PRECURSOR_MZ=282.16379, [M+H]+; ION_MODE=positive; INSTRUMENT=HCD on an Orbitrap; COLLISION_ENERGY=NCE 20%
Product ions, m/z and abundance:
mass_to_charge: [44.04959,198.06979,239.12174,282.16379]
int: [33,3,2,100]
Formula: C14H23N3OS
Fragments: 44.04959 C2H6N+
Smiles: CCCCCCOc1nsnc1C1=CCCN(C)C1
Name: Xanomeline
